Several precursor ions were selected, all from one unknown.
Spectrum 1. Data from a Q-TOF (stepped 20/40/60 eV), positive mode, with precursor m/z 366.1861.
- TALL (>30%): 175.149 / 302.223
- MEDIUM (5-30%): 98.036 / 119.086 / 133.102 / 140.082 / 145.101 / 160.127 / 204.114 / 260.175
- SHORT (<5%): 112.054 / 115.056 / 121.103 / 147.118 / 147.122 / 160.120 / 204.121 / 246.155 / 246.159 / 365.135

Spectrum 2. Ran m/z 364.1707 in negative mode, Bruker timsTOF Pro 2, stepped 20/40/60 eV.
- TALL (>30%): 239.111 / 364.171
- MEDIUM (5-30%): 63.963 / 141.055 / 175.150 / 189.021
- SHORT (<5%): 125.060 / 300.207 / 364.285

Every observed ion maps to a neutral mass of 365.1788 from 366.1861 as [M+H]+, 365.1780 from 364.1707 as [M-H]-.
1. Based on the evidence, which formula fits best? C18H27N3O3S
2. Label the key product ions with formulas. from the [M+H]+ precursor, 175.149 C13H19+; 145.101 C11H13+; 119.086 C9H11+; 98.036 C3H4N3O+
3. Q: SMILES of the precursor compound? CCCn1c(O)nnc1S(=O)(=O)Cc1c(C)cc(C(C)(C)C)cc1C
